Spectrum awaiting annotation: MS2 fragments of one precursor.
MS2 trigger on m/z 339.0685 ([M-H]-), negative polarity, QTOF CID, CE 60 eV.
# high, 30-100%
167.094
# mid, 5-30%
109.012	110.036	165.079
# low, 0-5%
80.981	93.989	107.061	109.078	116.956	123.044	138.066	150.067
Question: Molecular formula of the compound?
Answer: C14H17ClN4O2S
Question: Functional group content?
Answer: amide, piperidine, thiophene, aryl chloride
Question: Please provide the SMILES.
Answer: O=C(CCc1ccc(Cl)s1)N1CCC(c2nc(=O)[nH][nH]2)CC1
